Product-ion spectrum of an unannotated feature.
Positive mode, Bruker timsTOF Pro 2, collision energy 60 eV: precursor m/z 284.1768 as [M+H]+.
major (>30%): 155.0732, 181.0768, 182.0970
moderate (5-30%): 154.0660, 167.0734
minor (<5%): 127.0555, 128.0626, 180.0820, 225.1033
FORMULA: C17H21N3O
SMILES: CCN(C)C(=O)NC(C)c1ccc(-c2ccncc2)cc1
